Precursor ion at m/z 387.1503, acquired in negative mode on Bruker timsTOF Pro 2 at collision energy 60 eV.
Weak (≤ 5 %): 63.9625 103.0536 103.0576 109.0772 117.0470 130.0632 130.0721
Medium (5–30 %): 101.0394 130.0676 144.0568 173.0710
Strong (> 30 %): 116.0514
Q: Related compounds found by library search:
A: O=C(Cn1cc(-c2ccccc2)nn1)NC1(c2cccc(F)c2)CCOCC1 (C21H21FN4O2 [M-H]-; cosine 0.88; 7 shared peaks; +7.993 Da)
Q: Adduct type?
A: [M-H]-
Q: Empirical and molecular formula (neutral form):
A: C19H24N4O3S
Q: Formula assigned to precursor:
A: C19H23N4O3S-
Q: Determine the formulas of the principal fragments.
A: 144.0568 C8H6N3-
Q: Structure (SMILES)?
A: O=C(Cn1cc(-c2ccccc2)nn1)N(C1CCCC1)C1CCS(=O)(=O)C1
